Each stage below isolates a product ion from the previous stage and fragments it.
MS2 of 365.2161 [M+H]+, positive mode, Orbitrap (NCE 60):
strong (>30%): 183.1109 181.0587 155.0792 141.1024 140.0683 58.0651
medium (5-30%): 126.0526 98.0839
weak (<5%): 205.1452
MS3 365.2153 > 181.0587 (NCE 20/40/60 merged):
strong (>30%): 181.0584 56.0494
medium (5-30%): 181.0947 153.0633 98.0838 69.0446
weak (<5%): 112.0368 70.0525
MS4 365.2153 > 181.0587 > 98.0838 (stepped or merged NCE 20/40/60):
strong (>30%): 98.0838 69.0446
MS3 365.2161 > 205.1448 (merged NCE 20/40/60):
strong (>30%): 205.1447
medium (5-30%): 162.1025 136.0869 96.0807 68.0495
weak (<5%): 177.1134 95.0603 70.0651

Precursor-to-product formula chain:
C16H28F3N4O2+ -(C10H20N2O)-> C6H8F3N2O+
C16H28F3N4O2+ -(C5H11F3O2)-> C11H17N4+
Formula	C16H27F3N4O2
Smiles	C1CCN(CC(F)(F)F)CCN1C(=O)NCC1CCN(C(C)=O)CC1
